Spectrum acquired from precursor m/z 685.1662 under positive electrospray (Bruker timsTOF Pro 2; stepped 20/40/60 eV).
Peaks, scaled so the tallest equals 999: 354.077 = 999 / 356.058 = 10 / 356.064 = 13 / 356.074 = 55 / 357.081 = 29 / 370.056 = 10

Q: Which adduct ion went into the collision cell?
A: [2M+Na]+
Q: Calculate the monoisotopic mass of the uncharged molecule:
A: 331.0878
Q: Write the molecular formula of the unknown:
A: C17H17NO4S
Q: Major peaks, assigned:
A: 354.077 C17H17NNaO4S+
